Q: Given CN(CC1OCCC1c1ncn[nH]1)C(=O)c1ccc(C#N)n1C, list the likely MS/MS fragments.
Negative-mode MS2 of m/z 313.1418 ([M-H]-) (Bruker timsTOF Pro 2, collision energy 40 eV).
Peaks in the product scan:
+ <5% at m/z 89.014 [C5HN2-], 103.031 [C6H3N2-], 122.072 [C6H8N3-], 162.068 [C8H8N3O-].
++ 5-30% at m/z 90.022 [C5H2N2-], 120.057 [C6H6N3-].
+++ >30% at m/z 105.046 [C6H5N2-].
